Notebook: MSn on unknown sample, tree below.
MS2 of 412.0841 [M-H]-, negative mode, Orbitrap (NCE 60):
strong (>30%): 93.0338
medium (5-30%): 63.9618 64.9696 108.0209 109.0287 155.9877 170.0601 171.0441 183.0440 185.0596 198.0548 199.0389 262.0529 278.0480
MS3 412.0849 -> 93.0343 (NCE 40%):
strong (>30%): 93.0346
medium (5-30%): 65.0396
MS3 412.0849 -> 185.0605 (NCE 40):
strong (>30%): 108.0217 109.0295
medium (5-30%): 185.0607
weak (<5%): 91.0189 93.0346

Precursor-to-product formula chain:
C21H18NO6S- -(C15H13NO5S)-> C6H5O-
C21H18NO6S- -(C9H9NO4S)-> C12H9O2-
FORMULA	C21H19NO6S
SMILES	COc1ccccc1Oc1ccc(S(=O)(=O)NCc2ccc(C(=O)O)cc2)cc1
